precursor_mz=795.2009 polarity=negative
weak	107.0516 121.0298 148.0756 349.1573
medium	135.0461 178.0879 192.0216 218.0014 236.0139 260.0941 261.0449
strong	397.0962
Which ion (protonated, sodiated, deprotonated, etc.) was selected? [2M-H]-. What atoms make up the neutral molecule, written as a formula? C21H19ClN2O4. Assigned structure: O=C(Cc1coc(-c2ccc(Cl)cc2)n1)N1CCOC(c2cccc(O)c2)C1. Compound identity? 2-[2-(4-chlorophenyl)-1,3-oxazol-4-yl]-1-[2-(3-hydroxyphenyl)morpholin-4-yl]ethan-1-one. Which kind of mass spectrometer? Bruker timsTOF Pro 2. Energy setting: 60 eV. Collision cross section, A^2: 263.4.
